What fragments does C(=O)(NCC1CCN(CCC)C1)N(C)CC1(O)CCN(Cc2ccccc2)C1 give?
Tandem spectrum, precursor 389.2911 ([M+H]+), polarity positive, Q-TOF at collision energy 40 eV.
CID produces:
91.055 (3, C7H7+), 124.113 (5, C8H14N+), 126.129 (2, C8H16N+), 127.087 (3, C6H11N2O+), 160.113 (6, C11H14N+), 169.135 (100, C9H17N2O+), 221.166 (7, C13H21N2O+)
